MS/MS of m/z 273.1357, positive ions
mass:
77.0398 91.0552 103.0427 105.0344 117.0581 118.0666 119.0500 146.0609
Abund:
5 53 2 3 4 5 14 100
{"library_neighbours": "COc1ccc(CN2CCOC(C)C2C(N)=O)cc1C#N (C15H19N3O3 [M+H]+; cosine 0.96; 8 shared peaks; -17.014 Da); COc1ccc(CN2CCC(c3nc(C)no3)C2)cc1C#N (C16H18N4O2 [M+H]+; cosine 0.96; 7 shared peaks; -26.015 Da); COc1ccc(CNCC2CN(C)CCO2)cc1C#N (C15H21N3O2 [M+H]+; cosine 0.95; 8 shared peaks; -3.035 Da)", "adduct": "[M+H]+", "neutral_mass": "272.1273", "candidate_formulas": "C12H21N2O3P (-2.0 ppm), C14H16N4O2 (+4.0 ppm), C10H22ClFN2O3 (-6.9 ppm), C9H17ClN8 (+7.2 ppm); 20 CHNOPSFCl formulas within 10 ppm", "formula": "C14H16N4O2", "fragments": "146.0609 C9H8NO+; 119.0500 C8H7O+; 118.0666 C8H8N+; 117.0581 C8H7N+; 91.0552 C7H7+; 77.0398 C6H5+", "smiles": "CCCc1nnc(NCc2ccc(OC)c(C#N)c2)o1", "instrument": "Bruker timsTOF Pro 2", "collision_energy": "40 eV", "ccs": "171.1"}
